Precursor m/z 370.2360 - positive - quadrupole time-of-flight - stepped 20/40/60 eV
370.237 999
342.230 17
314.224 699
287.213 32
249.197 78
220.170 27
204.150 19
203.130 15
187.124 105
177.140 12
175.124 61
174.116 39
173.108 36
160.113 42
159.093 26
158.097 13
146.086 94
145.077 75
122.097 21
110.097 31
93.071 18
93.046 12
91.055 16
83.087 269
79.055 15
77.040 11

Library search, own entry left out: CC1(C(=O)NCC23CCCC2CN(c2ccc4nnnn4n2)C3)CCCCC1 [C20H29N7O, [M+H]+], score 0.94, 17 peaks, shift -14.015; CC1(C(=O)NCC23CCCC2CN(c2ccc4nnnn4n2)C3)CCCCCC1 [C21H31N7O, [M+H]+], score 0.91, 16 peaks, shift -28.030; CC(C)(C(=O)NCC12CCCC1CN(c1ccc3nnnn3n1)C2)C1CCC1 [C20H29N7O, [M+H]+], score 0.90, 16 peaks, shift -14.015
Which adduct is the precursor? [M+H]+
Identify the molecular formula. C19H27N7O
Give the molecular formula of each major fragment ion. 249.197 C15H25N2O+, 187.124 C12H15N2+, 175.124 C11H15N2+, 174.116 C11H14N2+, 160.113 C11H14N+, 146.086 C9H10N2+, 145.077 C9H9N2+, 83.087 C6H11+
Deduced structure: n1nnc2ccc(N3CC4CCCC4(CNC(=O)C4(C)CCCC4)C3)nn12
